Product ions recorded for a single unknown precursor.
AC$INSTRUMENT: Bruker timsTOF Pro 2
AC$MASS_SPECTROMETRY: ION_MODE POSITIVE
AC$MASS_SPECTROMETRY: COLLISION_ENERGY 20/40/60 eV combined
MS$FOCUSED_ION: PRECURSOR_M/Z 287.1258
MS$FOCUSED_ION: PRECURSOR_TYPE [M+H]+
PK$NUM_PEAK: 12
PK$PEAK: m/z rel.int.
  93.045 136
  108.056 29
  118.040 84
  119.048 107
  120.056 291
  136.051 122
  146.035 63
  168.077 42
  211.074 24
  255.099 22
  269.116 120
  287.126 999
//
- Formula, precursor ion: C13H15N6O2+
- Provide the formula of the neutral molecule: C13H14N6O2
- Structure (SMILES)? n12cnnc1ccc(C(=O)Nc1ccn(CCOC)n1)c2
